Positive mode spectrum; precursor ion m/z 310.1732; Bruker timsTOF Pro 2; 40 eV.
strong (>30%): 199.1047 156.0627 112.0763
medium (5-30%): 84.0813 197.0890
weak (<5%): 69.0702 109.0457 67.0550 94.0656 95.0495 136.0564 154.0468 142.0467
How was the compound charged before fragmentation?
[M+H]+
Possible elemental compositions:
C16H21F2N3O (+2.1 ppm), C16H24FN3S (-5.1 ppm), C10H24ClN7O2 (-6.7 ppm); 19 CHNOPSFCl formulas within 10 ppm
Best-fit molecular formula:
C16H21F2N3O
In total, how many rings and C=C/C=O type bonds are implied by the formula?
7
SMILES:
NC1CCC(C(=O)N2CCN(c3cc(F)ccc3F)CC2)C1
